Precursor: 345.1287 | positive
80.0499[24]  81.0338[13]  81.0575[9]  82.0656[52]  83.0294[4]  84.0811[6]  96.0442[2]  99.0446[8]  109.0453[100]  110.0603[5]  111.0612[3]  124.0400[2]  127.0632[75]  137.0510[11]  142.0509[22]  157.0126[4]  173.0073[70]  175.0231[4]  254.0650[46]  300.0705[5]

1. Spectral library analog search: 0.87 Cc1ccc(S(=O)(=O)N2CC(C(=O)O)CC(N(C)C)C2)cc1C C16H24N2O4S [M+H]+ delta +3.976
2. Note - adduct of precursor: [M+H]+
3. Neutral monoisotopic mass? 344.1206
4. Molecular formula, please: C15H21FN2O4S
5. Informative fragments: 109.0453 = fluorobenzyl, 84.0811 = tetrahydropyridinium (piperidine type)
6. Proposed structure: Cc1ccc(S(=O)(=O)N2CC(C(=O)O)CC(N(C)C)C2)cc1F
7. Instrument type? Bruker timsTOF Pro 2
8. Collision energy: 40 eV
9. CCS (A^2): 174.2
